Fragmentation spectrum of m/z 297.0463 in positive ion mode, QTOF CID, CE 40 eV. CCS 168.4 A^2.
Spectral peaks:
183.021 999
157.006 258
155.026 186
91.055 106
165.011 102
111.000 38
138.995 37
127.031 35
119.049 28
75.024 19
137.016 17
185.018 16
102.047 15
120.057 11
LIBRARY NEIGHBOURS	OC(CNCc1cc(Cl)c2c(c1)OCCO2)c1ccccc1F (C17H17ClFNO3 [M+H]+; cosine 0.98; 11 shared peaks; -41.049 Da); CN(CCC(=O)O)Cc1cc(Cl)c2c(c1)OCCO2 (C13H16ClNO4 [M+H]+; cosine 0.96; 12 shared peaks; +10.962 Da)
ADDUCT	[M+H]+
FORMULA	C13H13ClN2O2S
FRAGMENTS	183.021 C9H8ClO2+, 157.006 C7H6ClO2+, 155.026 C8H8ClO+
DIAGNOSTIC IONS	91.055 = benzyl/tropylium
SMILES	Clc1cc(CNCc2cncs2)cc2c1OCCO2
NAME	[(8-chloro-2,3-dihydro-1,4-benzodioxin-6-yl)methyl][(1,3-thiazol-5-yl)methyl]amine
